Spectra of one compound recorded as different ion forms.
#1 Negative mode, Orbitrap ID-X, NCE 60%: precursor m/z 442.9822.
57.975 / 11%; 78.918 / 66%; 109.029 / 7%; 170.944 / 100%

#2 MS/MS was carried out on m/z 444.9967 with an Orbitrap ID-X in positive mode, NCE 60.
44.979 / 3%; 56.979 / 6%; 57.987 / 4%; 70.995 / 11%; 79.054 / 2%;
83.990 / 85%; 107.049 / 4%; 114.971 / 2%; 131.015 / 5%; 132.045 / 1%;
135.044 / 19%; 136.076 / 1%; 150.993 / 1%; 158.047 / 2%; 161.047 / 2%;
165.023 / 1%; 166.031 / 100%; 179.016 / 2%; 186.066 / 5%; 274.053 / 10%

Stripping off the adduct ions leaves 443.9895 from 442.9822 as [M-H]-, 443.9894 from 444.9967 as [M+H]+.
FORMULA	C18H13BrN4O3S
FRAGMENTS	from the [M-H]- precursor, 109.029 C6H5O2-
SMILES	Brc1ccc(OCc2nnc3sc(C4COc5ccccc5O4)nn23)cc1
